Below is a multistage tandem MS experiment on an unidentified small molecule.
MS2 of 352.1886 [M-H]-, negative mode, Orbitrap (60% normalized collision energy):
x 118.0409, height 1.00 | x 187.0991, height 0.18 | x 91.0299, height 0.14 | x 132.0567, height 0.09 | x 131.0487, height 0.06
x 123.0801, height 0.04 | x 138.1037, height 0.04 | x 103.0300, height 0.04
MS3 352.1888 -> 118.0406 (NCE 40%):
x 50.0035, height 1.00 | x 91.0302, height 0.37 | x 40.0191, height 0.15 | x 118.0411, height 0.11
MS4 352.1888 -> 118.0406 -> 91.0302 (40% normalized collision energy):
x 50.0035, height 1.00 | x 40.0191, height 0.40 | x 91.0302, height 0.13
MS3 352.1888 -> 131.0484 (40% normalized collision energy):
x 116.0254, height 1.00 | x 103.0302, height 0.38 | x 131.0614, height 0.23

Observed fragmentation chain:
C18H22N7O- -(C12H18N4O)-> C6H4N3- -(CHN)-> C5H3N2-
C18H22N7O- -(C11H17N4O)-> C7H5N3-
Question: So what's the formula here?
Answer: C18H23N7O
Question: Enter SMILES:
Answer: CCCc1cc(NC(=O)N2CCN(c3ccc(C#N)cn3)CC2)n(C)n1
